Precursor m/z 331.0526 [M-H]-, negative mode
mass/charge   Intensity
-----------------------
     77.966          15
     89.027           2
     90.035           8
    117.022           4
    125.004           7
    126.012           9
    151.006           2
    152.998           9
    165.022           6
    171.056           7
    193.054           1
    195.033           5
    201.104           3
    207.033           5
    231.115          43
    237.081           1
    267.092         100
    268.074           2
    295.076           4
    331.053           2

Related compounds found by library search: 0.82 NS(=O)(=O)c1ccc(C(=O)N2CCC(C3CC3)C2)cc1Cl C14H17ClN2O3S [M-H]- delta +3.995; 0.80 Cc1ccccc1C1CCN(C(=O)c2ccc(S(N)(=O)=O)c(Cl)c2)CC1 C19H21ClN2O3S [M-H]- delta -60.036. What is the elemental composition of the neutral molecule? C13H17ClN2O4S. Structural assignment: CCC1COCCN1C(=O)c1ccc(S(N)(=O)=O)c(Cl)c1. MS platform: Bruker timsTOF Pro 2. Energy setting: 40 eV. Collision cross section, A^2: 179.2.
